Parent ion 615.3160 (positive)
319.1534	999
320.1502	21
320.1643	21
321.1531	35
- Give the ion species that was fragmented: [2M+Na]+
- Molecular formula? C17H20N4O
- Peak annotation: 319.1534 C17H20N4NaO+
- Which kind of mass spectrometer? Bruker timsTOF Pro 2
- Energy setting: 20/40/60 eV combined
- Collision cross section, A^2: 257.6
